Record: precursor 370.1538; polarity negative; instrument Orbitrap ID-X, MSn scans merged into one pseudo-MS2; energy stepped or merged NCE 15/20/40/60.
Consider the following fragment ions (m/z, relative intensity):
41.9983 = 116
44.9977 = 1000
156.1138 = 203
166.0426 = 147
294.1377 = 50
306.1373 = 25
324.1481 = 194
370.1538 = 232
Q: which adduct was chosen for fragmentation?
[M+HCOO]-
State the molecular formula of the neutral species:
C16H24ClN3O2
Give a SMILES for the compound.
N(CC1CCCC1N)C(=O)NCC(CO)c1ccc(Cl)cc1
